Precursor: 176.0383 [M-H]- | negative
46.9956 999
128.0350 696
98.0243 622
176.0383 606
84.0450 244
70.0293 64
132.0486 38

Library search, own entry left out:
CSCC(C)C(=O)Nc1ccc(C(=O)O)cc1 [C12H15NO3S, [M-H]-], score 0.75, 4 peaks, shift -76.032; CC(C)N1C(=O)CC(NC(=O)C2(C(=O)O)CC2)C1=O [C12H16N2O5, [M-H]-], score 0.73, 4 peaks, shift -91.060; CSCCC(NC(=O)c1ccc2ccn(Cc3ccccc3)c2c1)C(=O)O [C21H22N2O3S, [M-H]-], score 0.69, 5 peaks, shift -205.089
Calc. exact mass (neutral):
177.0460
Candidate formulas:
C6H11NO3S (-2.2 ppm), C7H4FN5 (+2.8 ppm), C4H5F2N5O (-3.6 ppm)
What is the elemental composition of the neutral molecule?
C6H11NO3S
Which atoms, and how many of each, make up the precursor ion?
C6H10NO3S-
What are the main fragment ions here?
128.0350 C5H6NO3-; 98.0243 C4H4NO2-; 84.0450 C4H6NO-; 70.0293 C3H4NO-; 46.9956 CH3S-
Compound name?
N-formyl-L-methionine
Annotated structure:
CSCCC(NC=O)C(=O)O
Instrument:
Orbitrap ID-X
CE:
stepped or merged NCE 20/30/60
